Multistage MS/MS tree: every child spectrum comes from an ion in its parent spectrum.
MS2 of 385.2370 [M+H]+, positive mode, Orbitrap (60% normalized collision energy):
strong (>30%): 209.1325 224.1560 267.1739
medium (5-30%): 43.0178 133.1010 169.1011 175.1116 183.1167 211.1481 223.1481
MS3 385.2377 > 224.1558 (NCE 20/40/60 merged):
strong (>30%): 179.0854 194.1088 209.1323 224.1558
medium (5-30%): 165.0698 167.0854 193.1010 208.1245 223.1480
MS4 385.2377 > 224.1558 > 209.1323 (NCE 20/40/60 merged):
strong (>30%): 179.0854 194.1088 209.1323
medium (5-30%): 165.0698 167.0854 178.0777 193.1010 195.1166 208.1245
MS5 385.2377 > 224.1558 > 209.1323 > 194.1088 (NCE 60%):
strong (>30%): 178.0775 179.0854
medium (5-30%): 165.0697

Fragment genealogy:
C24H33O4+ -(C7H13O4)-> C17H20+ -(CH3)-> C16H17+ -(CH3)-> C15H14+
Q: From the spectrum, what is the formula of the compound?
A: C24H32O4
Q: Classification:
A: Pregnane steroids
Q: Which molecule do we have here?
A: Megestrol acetate
Q: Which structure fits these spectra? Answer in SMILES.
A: CC(=O)OC1(C(C)=O)CCC2C3C=C(C)C4=CC(=O)CCC4(C)C3CCC21C
